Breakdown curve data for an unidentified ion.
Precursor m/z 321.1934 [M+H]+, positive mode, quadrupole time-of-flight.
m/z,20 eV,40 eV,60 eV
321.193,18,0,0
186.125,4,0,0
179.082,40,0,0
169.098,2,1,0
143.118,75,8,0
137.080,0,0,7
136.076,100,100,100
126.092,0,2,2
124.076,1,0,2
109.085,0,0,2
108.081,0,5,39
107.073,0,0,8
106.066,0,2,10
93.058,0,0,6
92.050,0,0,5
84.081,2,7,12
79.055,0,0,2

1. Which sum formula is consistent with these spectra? C16H24N4O3
2. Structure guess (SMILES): c1(C)ccc(CNC(=O)N2CCCC(NC(C)=O)C2)c(=O)n1C
